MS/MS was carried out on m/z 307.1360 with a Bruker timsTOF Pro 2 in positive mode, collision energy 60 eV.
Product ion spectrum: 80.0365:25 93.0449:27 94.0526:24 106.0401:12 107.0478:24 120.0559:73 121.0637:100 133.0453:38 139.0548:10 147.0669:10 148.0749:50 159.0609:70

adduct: [M+H]+
neutral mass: 306.1281
precursor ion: C18H16FN4+
fragments: 159.0609 C11H8F+; 148.0749 C7H8N4+; 120.0559 C6H6N3+
formula: C18H15FN4
rdbe: 13
groups: benzene ring; pyridine; pyrazole; aryl fluoride
smiles: Cc1n[nH]c2ncc(NCc3ccc(F)c4ccccc34)cc12
name: N-[(4-fluoronaphthalen-1-yl)methyl]-3-methyl-1H-pyrazolo[3,4-b]pyridin-5-amine
